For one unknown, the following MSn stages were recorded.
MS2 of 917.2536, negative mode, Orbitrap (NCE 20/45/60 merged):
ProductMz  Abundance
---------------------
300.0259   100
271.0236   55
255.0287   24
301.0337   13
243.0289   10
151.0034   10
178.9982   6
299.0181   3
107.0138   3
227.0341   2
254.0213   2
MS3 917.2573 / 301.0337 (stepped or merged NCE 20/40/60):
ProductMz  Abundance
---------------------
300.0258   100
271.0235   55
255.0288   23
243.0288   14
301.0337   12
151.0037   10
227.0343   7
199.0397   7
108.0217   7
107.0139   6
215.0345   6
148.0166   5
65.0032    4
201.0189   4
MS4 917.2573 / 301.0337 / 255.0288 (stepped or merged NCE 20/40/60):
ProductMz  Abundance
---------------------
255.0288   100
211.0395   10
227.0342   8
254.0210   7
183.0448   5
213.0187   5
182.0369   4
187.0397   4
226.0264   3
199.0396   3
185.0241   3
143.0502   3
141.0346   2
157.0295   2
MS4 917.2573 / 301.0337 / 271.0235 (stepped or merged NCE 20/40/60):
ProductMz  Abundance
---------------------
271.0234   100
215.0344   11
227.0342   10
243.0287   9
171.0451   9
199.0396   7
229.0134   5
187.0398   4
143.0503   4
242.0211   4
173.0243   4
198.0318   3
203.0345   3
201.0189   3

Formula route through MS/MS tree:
C39H49O25-, minus C24H40O18 gives C15H9O7-, minus CH2O2 gives C14H7O5-
C39H49O25-, minus C24H40O18 gives C15H9O7-, minus CH2O gives C14H7O6-
{"adduct": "[M-H]-", "formula": "C39H50O25", "smiles": "CC1OC(OCC2OC(Oc3c(-c4ccc(O)c(O)c4)oc4cc(O)cc(O)c4c3=O)C(OC3OC(C)C(O)C(OC4OC(CO)C(O)C(O)C4O)C3O)C(O)C2O)C(O)C(O)C1O", "reported_from": "Monteverdia aquifolia"}
